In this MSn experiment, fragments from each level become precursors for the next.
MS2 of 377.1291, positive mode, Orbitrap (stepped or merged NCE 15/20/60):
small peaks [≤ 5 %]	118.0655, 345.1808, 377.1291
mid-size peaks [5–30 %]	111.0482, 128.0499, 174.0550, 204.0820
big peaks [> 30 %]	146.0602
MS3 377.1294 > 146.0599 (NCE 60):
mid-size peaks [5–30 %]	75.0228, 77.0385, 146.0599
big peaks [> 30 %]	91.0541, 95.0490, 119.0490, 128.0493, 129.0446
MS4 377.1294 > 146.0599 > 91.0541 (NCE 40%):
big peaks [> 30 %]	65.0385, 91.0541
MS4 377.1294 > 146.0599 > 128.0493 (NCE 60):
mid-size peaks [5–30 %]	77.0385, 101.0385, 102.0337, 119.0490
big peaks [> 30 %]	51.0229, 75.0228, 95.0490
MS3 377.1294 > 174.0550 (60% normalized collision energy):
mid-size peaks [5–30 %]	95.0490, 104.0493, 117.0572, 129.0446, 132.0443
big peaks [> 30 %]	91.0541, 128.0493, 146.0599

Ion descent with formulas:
C22H18FN2O3+ -(C13H10FNO2)-> C9H8NO+ -(C2HNO)-> C7H7+
C22H18FN2O3+ -(C13H10FNO2)-> C9H8NO+ -(H2O)-> C9H6N+
C22H18FN2O3+ -(C12H10FNO)-> C10H8NO2+
Question: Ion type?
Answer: [M+H]+
Question: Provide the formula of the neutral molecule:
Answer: C22H17FN2O3
Question: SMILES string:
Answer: O=C1CC(C(=O)Nc2c(F)cccc2Oc2ccccc2)c2ccccc2N1
